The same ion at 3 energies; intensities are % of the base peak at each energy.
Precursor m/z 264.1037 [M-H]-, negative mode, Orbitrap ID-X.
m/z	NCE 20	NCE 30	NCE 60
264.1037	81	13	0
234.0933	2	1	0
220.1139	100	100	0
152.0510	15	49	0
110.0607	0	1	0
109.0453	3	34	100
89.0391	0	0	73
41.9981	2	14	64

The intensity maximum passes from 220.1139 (C13H15FNO-) at low energy to 109.0453 (C7H6F-) at high energy.
FRAGMENTS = 220.1139 C13H15FNO-, 109.0453 C7H6F-, 89.0391 C7H5-, 41.9981 CNO-
FORMULA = C14H16FNO3
SMILES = C1CC(C)(C(=O)O)CN1C(=O)c1ccc(C)c(F)c1
